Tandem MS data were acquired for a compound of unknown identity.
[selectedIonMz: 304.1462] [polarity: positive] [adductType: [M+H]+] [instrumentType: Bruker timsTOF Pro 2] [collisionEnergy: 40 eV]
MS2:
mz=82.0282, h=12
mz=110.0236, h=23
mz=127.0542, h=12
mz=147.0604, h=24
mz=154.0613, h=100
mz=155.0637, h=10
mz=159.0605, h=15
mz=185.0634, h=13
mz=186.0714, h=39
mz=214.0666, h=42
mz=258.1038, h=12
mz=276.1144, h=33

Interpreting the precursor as [M+H]+ gives M = 304.1462 - 1.0073, i.e. 303.1389 Da.
With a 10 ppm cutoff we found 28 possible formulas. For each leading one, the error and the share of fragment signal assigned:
C8H20ClF2N7O +1.1 ppm, 63%
C16H18FN3O2 +2.0 ppm, 94%
C11H21N5O3S +8.0 ppm, 59%
The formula C16H18FN3O2 best accounts for the observed fragments, at +2.0 ppm and RDBE 9.
Annotated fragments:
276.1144 C14H15FN3O2+, loss of ethylene (C2H4)
258.1038 C14H13FN3O+, loss of ethanol (C2H6O)
154.0613 C6H8N3O2+, loss of C10H11F
147.0604 C10H8F+, loss of C6H11N3O2
127.0542 C10H7+, loss of C6H12FN3O2
Bond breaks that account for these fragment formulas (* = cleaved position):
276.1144 *Oc1cc(N2CC(O)CC2c2ccc(F)cc2)ncn1
258.1038 *c1cc(N2CC(O)CC2c2ccc(F)cc2)ncn1
With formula C16H18FN3O2, the structure that explains the spectrum is CCOc1cc(N2CC(O)CC2c2ccc(F)cc2)ncn1.
